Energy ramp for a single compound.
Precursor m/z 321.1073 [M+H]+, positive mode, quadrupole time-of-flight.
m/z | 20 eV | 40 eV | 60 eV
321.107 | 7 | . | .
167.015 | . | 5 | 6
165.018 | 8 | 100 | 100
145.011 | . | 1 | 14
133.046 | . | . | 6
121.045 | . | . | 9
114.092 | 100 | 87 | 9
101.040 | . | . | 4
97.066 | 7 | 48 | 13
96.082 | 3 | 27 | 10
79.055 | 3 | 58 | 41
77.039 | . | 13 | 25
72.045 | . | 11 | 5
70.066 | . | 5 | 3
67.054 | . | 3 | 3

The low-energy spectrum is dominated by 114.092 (C6H12NO+), the high-energy spectrum by 165.018 (C9H6FS+).
Main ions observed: 165.018 C9H6FS+; 145.011 C9H5S+; 114.092 C6H12NO+; 97.066 C6H9O+; 96.082 C6H10N+; 79.055 C6H7+; 77.039 C6H5+; 72.045 C3H6NO+. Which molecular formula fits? C16H17FN2O2S. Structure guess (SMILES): O=C(NCc1cc2cc(F)ccc2s1)NC1CC2CCC1O2.
